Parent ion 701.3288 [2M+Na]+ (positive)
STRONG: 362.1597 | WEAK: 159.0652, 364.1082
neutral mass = 339.1695
formula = C18H21N5O2
instrument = Bruker timsTOF Pro 2
collision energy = 20/40/60 eV combined
ccs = 260.6
